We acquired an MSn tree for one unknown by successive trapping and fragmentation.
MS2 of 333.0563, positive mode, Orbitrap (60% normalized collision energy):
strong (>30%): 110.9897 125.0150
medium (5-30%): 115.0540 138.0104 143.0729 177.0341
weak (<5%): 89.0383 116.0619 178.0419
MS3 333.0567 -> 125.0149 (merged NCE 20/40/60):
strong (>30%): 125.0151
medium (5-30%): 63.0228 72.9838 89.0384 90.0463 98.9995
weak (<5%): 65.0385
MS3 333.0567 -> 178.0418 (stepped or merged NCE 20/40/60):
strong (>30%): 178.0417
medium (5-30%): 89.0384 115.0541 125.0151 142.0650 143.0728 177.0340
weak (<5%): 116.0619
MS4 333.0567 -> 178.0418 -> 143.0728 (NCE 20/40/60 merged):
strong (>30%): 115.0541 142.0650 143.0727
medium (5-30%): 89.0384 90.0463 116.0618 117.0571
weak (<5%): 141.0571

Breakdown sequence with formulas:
C15H14ClN4OS+ -(C8H8N4OS)-> C7H6Cl+
Precursor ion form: [M+H]+. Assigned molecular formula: C15H13ClN4OS. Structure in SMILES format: c1(Cn2cc(CNC(=O)c3cccs3)nn2)ccccc1Cl.
